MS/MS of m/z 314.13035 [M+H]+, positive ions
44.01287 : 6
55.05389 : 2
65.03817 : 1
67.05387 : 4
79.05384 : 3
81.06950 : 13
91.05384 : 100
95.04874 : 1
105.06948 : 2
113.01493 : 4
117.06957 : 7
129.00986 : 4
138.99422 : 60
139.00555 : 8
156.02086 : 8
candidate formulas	C9H18ClF2N7O (+0.4 ppm), C19H20ClNO (-0.9 ppm), C8H18F2N7O2P (+1.0 ppm), C14H17F2N3O3 (-2.3 ppm), C9H20FN5O4S (+3.4 ppm); 19 CHNOPSFCl formulas within 5 ppm
formula	C19H20ClNO
rdbe	10
groups	amide; benzene ring; aryl chloride
smiles	O=C(NCC1(c2ccccc2)CCCC1)c1ccc(Cl)cc1
instrument	Orbitrap ID-X
collision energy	NCE 60
